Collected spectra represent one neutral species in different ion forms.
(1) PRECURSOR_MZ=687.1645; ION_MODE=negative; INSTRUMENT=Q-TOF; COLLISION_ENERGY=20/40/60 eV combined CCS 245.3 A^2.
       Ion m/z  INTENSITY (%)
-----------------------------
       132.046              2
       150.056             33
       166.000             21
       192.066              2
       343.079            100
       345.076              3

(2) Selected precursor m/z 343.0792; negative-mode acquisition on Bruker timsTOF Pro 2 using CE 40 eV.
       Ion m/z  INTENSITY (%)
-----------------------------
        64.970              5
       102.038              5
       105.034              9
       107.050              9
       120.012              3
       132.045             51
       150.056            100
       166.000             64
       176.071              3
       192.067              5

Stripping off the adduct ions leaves 344.0859 from 687.1645 as [2M-H]-, 344.0865 from 343.0792 as [M-H]-.
{"formula": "C14H20N2O4S2", "fragments": "from the [M-H]- precursor, 166.000 C4H8NO2S2-, 150.056 C8H8NO2-, 132.045 C8H6NO-, 107.050 C7H7O-, 105.034 C7H5O-", "smiles": "Cc1ccc(C(=O)NCCS(=O)(=O)N2CCSCC2)c(O)c1"}
